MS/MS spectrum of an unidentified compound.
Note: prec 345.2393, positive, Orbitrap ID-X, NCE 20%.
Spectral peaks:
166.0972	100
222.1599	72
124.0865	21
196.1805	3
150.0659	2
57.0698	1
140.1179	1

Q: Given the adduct [M+H]+, what is the neutral mass? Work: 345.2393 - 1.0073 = 344.2320 Da.
9 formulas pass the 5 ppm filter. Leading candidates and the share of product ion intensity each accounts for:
C18H28N6O -1.3 ppm, 100%
C20H31F3O -2.0 ppm, 86%
C10H30ClFN10 -2.1 ppm, 86%
C13H28F4N6 +2.5 ppm, 86%
C15H29FN6O2 -4.6 ppm, 99%
Of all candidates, C18H28N6O explains the product ions best (-1.3 ppm, RDBE 8).
Subformula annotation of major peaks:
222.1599 C12H20N3O+, loss of C6H9N3
196.1805 C11H22N3+, loss of C7H7N3O
166.0972 C8H12N3O+, loss of C10H17N3
124.0865 C6H10N3+, loss of C12H19N3O
Substructures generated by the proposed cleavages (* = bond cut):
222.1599 *C(=O)Nc1cc(C(C)(C)C)nn1C(C)(C)C
196.1805 *Nc1cc(C(C)(C)C)nn1C(C)(C)C
124.0865 *NCc1ccnc(C)n1
ID: Cc1nccc(CNC(=O)Nc2cc(C(C)(C)C)nn2C(C)(C)C)n1  FORMULA: C18H28N6O
